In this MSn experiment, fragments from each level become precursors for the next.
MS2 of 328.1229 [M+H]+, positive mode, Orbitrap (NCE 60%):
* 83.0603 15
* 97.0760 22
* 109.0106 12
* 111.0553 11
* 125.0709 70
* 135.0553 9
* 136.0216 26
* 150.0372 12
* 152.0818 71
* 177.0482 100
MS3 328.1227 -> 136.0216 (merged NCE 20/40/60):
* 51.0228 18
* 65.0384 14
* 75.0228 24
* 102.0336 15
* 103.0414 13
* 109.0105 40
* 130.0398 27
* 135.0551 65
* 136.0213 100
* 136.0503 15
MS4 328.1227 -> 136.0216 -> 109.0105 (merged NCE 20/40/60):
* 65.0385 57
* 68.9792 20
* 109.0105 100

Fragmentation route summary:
C16H18N5OS+ -(C9H12N4O)-> C7H6NS+ -(CHN)-> C6H5S+
Formula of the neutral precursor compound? C16H17N5OS. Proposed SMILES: COc1nccnc1N1CCN(c2nsc3ccccc23)CC1.
